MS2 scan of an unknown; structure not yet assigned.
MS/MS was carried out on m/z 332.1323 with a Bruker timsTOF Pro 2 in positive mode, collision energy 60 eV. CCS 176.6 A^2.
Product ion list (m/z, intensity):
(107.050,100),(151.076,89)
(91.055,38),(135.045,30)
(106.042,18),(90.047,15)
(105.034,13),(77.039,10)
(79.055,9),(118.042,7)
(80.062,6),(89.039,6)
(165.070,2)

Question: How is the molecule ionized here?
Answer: [M+H]+
Question: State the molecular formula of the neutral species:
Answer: C18H21NO3S
Question: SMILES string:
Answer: COc1ccc(CNC(=O)CSCc2ccccc2)cc1OC
Question: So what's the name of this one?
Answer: 2-(benzylsulfanyl)-N-[(3,4-dimethoxyphenyl)methyl]acetamide
